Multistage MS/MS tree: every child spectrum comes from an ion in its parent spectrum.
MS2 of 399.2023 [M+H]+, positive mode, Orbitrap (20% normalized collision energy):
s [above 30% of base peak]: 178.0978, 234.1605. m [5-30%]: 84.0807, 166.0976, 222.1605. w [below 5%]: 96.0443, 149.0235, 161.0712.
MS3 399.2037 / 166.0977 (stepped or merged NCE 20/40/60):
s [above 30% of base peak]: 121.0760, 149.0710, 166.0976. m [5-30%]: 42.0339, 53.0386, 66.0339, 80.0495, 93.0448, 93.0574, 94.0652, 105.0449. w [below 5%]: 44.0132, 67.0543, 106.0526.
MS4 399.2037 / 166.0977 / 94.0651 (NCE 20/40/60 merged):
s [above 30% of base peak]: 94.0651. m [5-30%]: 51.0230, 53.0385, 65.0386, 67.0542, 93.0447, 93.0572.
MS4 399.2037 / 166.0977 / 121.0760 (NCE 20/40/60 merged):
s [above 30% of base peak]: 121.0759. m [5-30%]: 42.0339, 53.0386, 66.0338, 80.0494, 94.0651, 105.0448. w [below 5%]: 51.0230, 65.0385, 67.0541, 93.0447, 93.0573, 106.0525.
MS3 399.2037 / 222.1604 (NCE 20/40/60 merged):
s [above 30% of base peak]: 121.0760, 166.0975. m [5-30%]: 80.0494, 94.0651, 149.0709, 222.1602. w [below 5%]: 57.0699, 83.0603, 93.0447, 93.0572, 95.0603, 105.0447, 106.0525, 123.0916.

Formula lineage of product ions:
C21H27N4O4+, minus C13H15NO3 gives C8H12N3O+, minus C2H4N2O gives C6H8N+
C21H27N4O4+, minus C13H15NO3 gives C8H12N3O+, minus CH3NO gives C7H9N2+
C21H27N4O4+, minus C9H7NO3 gives C12H20N3O+
Question: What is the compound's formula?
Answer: C21H26N4O4
Question: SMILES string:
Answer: CC(C)(C)N1C(=O)CC(CNC(=O)c2cccc(C(=O)O)c2)C1c1cnn(C)c1
